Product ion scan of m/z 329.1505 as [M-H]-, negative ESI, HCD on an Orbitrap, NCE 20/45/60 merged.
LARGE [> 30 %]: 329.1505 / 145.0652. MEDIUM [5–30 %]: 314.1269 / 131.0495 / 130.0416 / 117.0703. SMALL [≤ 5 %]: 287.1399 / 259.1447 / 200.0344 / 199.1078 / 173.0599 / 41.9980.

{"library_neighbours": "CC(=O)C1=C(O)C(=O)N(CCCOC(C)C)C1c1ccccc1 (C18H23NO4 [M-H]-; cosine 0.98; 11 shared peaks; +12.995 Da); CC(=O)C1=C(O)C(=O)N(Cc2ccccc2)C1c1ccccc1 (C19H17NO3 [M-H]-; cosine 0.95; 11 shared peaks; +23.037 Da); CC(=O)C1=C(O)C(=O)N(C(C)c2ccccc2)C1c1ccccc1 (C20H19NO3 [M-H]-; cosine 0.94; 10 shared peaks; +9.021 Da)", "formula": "C18H22N2O4", "rdbe": "9", "groups": "lactam, ketone, tertiary amine, benzene ring, morpholine", "smiles": "CC(=O)C1=C(O)C(=O)N(CCN2CCOCC2)C1c1ccccc1"}
